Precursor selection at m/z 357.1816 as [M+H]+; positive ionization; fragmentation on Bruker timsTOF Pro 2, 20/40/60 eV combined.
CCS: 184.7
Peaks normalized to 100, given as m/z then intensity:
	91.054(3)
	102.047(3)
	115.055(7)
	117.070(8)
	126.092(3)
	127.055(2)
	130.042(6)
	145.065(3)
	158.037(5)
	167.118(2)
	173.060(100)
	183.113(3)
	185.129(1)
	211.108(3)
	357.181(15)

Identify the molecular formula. C20H24N2O4. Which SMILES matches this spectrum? CCc1oc2ccccc2c1C(=O)N1CC2COCCC2(C(=O)NC)C1.
